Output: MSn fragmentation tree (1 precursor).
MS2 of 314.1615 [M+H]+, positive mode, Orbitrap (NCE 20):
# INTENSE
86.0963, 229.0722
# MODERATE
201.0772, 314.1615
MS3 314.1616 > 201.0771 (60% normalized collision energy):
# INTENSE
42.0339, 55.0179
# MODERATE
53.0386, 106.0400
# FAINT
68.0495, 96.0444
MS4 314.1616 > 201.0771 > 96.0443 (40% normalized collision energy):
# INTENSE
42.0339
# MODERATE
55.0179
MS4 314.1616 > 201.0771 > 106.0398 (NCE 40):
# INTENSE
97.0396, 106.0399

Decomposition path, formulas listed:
C16H20N5O2+ -(C6H11NO)-> C10H9N4O+ -(C5H3N3)-> C5H6NO+
Which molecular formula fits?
C16H19N5O2
What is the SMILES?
Cc1nc(-c2ncccn2)[nH]c(=O)c1CC(=O)N1CCC(C)C1
